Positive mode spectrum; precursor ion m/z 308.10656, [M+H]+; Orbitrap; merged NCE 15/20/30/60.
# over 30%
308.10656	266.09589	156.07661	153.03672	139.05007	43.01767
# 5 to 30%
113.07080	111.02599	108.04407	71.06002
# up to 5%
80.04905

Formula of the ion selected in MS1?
C14H18N3O3S+
Determine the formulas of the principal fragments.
266.09589 C12H16N3O2S+, 156.07661 C6H10N3O2+, 153.03672 C8H9OS+, 139.05007 C6H7N2O2+, 43.01767 C2H3O+
Note: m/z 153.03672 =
C8H9OS+
Neutral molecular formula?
C14H17N3O3S
Substructures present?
amide; ketone; methoxy; thiophene; pyrazole
Give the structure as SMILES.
s1c(CCNC(=O)c2cn(C)nc2OC)ccc1C(C)=O
